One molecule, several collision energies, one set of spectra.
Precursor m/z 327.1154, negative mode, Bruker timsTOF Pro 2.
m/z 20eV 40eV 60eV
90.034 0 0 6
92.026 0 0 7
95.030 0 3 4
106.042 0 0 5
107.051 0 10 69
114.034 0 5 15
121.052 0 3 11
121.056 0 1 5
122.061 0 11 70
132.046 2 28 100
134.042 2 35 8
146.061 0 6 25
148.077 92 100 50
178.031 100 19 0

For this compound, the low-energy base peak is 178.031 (C9H5FNO2-) and the high-energy base peak is 132.046 (C8H6NO-).
{"adduct": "[M-H]-", "formula": "C18H17FN2O3", "smiles": "Cc1ccc2c(c1)OCCN2C(=O)CNC(=O)c1cccc(F)c1"}
